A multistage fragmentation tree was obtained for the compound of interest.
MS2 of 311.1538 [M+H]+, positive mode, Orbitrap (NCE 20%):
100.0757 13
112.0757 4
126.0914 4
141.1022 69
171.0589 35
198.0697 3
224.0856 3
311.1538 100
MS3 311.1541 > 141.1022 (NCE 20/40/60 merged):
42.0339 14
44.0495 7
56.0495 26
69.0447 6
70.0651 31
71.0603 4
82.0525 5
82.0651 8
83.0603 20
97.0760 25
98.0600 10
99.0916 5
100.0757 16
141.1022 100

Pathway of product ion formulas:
C14H23N4O2S+ -(C7H10N2OS)-> C7H13N2O+
1. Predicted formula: C14H22N4O2S
2. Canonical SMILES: C1CC(c2nsc(N3CC(N4CCOCC4)C3)n2)CCO1
3. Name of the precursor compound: 4-{1-[3-(oxan-4-yl)-1,2,4-thiadiazol-5-yl]azetidin-3-yl}morpholine
